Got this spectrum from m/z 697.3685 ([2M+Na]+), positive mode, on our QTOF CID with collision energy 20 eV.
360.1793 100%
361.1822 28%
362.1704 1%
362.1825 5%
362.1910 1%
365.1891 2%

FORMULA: C19H23N5O
PRECURSOR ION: C38H46N10NaO2+
